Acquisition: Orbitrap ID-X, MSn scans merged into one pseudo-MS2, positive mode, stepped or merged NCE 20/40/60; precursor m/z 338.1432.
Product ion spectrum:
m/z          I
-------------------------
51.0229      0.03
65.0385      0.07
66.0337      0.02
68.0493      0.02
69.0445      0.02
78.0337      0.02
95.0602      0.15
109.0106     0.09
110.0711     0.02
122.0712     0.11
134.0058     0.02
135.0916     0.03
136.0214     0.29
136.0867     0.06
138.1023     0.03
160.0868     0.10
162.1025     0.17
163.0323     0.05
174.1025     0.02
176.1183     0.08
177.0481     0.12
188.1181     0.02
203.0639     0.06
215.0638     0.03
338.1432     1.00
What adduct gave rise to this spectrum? [M+H]+. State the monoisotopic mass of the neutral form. 337.1361. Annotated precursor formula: C18H20N5S+. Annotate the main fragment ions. 177.0481 C9H9N2S+; 176.1183 C10H14N3+; 162.1025 C9H12N3+; 160.0868 C9H10N3+; 136.0214 C7H6NS+; 122.0712 C6H8N3+; 95.0602 C5H7N2+; 65.0385 C5H5+. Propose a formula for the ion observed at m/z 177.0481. C9H9N2S+. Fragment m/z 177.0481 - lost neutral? C9H11N3. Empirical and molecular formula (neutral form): C18H19N5S. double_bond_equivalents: 12. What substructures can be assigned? benzene ring; pyrrolidine; thiazole. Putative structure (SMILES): Cc1ccc(N2CC3CN(c4nc5ccccc5s4)CC3C2)nn1.
